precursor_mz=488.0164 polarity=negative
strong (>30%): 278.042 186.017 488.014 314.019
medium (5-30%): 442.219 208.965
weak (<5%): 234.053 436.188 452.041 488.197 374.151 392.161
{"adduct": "[M+Cl]-", "candidate_formulas": "C18H13F6NO4S (+0.1 ppm), C11H13F5N5O7P (-0.6 ppm), C21H7N7O6 (+2.7 ppm), C20H17ClFNO6S (+4.6 ppm); 181 CHNOPSFCl formulas within 5 ppm", "formula": "C18H13F6NO4S", "class": "Benzene and substituted derivatives / Diphenylethers", "groups": "nitrile; benzene ring; trifluoromethyl", "smiles": "N#Cc1c(Oc2cccc(OS(=O)(=O)CCCC(F)(F)F)c2)cccc1C(F)(F)F", "name": "BAY 59-3074", "instrument": "Orbitrap ID-X", "collision_energy": "stepped or merged NCE 15/20/60"}
